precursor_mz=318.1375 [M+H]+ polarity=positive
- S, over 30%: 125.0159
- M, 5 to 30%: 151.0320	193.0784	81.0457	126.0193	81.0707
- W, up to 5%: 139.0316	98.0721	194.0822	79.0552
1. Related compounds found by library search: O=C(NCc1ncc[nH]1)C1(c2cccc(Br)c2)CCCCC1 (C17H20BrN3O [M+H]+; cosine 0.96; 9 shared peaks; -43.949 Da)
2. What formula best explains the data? C17H20ClN3O
3. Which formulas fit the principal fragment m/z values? 193.0784 C12H14Cl+; 151.0320 C9H8Cl+; 125.0159 C7H6Cl+
4. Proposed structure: O=C(NCc1ncc[nH]1)C1(c2cccc(Cl)c2)CCCCC1
5. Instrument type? Bruker timsTOF Pro 2
6. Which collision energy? 40 eV
7. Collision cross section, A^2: 178.3
